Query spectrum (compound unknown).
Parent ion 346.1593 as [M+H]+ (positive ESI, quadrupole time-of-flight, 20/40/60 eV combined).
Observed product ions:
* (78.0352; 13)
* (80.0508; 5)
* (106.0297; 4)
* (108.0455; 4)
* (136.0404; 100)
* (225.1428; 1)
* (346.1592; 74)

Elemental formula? C18H23N3O2S
SMILES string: COc1ncccc1C(=O)N1CCC(c2nc(C(C)C)cs2)CC1
